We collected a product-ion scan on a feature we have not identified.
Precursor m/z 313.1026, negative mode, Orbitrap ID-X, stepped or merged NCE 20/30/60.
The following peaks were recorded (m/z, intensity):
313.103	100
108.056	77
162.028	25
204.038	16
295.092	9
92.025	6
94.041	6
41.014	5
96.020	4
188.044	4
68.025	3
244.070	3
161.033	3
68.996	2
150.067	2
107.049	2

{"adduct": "[M-H]-", "neutral_mass": "314.1103", "formula": "C12H13F3N6O", "rdbe": "8", "smiles": "FC(F)(F)c1ccnc(NCC2CCC(c3ncn[nH]3)O2)n1"}
